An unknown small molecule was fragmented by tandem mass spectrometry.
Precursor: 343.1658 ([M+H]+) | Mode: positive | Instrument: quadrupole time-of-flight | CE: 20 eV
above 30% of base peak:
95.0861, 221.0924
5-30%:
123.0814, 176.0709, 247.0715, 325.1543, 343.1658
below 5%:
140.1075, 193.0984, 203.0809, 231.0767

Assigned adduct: [M+H]+. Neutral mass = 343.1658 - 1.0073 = 342.1585 Da.
Accurate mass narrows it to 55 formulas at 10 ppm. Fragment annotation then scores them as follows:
C12H22N8O2S -0.3 ppm, 100%
C19H22N2O4 +1.7 ppm, 100%
C9H20F2N8O4 +2.8 ppm, 100%
Coverage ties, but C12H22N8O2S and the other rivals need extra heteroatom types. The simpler C19H22N2O4 is right (+1.7 ppm; RDBE 10).
Explaining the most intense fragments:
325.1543 C19H21N2O3+, loss of water (H2O)
247.0715 C12H11N2O4+, loss of C7H12
221.0924 C11H13N2O3+, loss of C8H10O
176.0709 C10H10NO2+, loss of C9H13NO2
123.0814 C8H11O+, loss of C11H12N2O3
95.0861 C7H11+, loss of C12H12N2O4
The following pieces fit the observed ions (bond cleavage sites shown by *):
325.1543 *C(=O)c1ccc2c(c1)CCC(NC(=O)C1CCCC13CC3)C(=O)N2
247.0715 *C(=O)NC1CCc2cc(C(=O)O)ccc2NC1=O
221.0924 *NC1CCc2cc(C(=O)O)ccc2NC1=O
123.0814 *C(=O)C1CCCC12CC2
In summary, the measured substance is c1c(C(=O)O)ccc2c1CCC(NC(=O)C1CCCC13CC3)C(=O)N2, of composition C19H22N2O4.
